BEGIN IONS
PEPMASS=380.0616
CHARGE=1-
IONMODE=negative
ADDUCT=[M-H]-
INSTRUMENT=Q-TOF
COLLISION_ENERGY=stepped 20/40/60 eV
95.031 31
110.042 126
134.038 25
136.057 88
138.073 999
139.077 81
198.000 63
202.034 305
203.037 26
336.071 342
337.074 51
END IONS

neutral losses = CO2 (carbon dioxide) to 336.071
formula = C17H16FNO6S
smiles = CCN(c1cccc(F)c1)S(=O)(=O)c1cc2c(c(C(=O)O)c1)OCCO2
